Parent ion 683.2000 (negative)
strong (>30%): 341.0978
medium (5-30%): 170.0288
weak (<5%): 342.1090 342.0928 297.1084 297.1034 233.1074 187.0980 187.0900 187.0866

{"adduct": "[2M-H]-", "neutral_mass": "342.1038", "formula": "C18H18N2O3S", "groups": "carboxylic acid; amide; benzene ring; indole; thiophene", "smiles": "Cc1cccc2c(CC(=O)NC(CC(=O)O)c3cccs3)c[nH]c12", "instrument": "Bruker timsTOF Pro 2", "collision_energy": "40 eV", "ccs": "245.9"}
